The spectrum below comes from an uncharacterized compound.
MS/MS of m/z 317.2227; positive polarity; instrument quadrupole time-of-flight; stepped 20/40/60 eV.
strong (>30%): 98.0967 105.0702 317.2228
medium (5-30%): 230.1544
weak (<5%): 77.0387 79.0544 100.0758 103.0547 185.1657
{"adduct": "[M+H]+", "formula": "C19H28N2O2", "smiles": "Cc1ccccc1CC(=O)N1CCC(CN2CCOCC2)CC1"}
